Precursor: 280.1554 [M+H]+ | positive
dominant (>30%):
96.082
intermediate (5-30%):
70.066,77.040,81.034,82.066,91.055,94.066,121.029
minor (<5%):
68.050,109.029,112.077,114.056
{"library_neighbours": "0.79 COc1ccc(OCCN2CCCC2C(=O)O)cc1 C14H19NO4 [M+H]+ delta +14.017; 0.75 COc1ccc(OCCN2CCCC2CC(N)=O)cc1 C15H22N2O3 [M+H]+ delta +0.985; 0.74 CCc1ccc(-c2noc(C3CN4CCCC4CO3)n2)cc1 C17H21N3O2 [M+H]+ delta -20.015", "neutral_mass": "279.1471", "candidate_formulas": "C15H21NO4 (+3.8 ppm), C13H18FN5O (-5.1 ppm), C10H22ClN5O2 (+6.9 ppm), C8H18FN7O3 (+9.3 ppm); 15 CHNOPSFCl formulas within 10 ppm", "formula": "C15H21NO4", "smiles": "CCOc1ccccc1OCCN1CCCC1C(=O)O", "instrument": "Bruker timsTOF Pro 2", "collision_energy": "60 eV"}
